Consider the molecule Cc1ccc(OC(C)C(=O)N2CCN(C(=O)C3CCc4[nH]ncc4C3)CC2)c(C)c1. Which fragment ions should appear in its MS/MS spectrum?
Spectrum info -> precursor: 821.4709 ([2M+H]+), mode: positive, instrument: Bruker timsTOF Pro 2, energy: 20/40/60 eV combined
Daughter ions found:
strong (>30%): 411.2404
medium (5-30%): 263.1754
weak (<5%): 121.0765 235.1566
